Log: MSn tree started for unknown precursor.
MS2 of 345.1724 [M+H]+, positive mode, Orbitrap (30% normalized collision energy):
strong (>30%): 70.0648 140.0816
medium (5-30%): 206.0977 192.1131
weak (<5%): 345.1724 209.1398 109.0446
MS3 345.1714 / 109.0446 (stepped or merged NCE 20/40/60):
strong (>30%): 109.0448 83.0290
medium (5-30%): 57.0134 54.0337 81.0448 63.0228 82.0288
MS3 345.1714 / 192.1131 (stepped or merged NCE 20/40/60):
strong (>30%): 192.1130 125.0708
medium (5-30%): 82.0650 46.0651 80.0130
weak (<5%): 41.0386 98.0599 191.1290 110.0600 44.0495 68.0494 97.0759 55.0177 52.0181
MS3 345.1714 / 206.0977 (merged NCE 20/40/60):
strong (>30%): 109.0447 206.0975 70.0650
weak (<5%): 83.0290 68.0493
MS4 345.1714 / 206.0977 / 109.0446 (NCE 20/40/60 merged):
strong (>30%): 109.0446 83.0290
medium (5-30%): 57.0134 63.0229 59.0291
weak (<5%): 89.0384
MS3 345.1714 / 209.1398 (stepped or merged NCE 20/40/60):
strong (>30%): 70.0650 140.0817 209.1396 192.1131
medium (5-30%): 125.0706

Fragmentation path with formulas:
C18H22FN4O2+, minus C11H16N4O2 gives C7H6F+
C18H22FN4O2+, minus C8H8FNO gives C10H14N3O+
C18H22FN4O2+, minus C6H9N3O gives C12H13FNO+, minus C5H7NO gives C7H6F+
C18H22FN4O2+, minus C8H5FO gives C10H17N4O+
{"formula": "C18H21FN4O2", "smiles": "CN(C)c1ccc(OC2CCN(C(=O)Cc3ccc(F)cc3)C2)nn1"}
